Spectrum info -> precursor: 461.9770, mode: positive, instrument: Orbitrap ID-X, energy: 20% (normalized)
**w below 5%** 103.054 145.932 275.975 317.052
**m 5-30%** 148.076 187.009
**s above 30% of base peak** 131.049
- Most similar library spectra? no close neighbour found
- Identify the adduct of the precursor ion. [M+H]+
- Which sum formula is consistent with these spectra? C18H15Cl4N3OS
- Annotated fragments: 187.009 C7H8ClN2S+, 148.076 C9H10NO+, 131.049 C9H7O+
- Product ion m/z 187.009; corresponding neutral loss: C11H8Cl3NO
- SMILES: O=C(C=Cc1ccccc1)NC(NC(=S)Nc1ccc(Cl)cc1)C(Cl)(Cl)Cl
